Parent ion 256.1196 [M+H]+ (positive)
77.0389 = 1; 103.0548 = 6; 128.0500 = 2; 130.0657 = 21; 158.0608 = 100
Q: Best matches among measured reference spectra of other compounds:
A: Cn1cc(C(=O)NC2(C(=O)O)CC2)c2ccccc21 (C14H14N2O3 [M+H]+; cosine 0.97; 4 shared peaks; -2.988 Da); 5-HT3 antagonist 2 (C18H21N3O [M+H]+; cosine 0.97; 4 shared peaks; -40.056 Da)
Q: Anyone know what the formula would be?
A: C13H13N5O
Q: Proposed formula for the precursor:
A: C13H14N5O+
Q: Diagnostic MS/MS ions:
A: 130.0657 = indolylmethyl (quinolinium)
Q: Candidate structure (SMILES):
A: Cn1cnnc1NC(=O)c1cn(C)c2ccccc12
Q: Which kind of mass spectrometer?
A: Bruker timsTOF Pro 2
Q: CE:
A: 40 eV
Q: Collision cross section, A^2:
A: 156.1
